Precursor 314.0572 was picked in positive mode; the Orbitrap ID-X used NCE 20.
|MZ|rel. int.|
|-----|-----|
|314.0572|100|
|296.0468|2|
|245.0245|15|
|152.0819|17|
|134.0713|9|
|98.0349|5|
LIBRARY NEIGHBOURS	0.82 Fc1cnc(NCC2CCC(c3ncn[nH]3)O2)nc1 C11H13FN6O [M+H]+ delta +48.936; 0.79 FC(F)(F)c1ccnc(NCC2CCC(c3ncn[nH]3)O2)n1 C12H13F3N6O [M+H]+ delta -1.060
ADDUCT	[M+H]+
NEUTRAL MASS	313.0497
FORMULA	C12H13Cl2N5O
FRAGMENTS	245.0245 C10H11Cl2N2O+; 152.0819 C7H10N3O+; 134.0713 C7H8N3+; 98.0349 C3H4N3O+
SMILES	Clc1cnc(NCC2CCC(c3ncn[nH]3)O2)c(Cl)c1
